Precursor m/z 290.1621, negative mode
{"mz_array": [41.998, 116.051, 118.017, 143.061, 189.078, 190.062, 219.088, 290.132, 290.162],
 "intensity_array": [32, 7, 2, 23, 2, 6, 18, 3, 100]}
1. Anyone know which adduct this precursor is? [M-H]-
2. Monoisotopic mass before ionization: 291.1695
3. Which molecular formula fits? C14H21N5O2
4. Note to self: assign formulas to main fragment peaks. 219.088 C10H11N4O2-, 190.062 C9H8N3O2-, 41.998 CNO-
5. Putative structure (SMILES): CN(C)C(=O)c1cc(NC(=O)N2CC(N(C)C)C2)ccn1
6. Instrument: Orbitrap ID-X, MSn scans merged into one pseudo-MS2
7. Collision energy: NCE 20/30/40/45/60 merged
